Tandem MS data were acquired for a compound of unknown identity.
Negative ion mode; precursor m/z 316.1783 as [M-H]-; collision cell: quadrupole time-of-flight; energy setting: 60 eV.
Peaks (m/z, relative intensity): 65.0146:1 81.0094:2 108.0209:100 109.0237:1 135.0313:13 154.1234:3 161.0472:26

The [M-H]- assignment implies a neutral mass of 316.1783 + 1.0073 = 317.1856 Da.
Formula: C16H23N5O2, +1.3 ppm, RDBE 8 (one of 15 candidates at 10 ppm).
Fragment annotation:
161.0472 C7H5N4O-, loss of C9H17NO
135.0313 C5H3N4O-, loss of C11H19NO
Cleaved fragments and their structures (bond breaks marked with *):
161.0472 *C(C)c1nnc2c(=O)[nH]ccn12
135.0313 *c1nnc2c(=O)[nH]ccn12
Confirmed: CC(CC1CCCC1)C(=O)NC(C)c1nnc2c(=O)[nH]ccn12 (C16H23N5O2).
